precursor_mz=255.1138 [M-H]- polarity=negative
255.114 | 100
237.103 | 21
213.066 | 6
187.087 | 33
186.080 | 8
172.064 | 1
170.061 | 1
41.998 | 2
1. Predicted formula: C15H16N2O2
2. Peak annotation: 237.103 C15H13N2O-; 213.066 C12H9N2O2-; 187.087 C11H11N2O-; 186.080 C11H10N2O-
3. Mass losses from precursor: H2O (water) to 237.103
4. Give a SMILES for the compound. Cc1cc2[nH]c(=O)cc(C)c2cc1NC(=O)C1CC1
5. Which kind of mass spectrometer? Orbitrap ID-X
6. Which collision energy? merged NCE 20/45/60
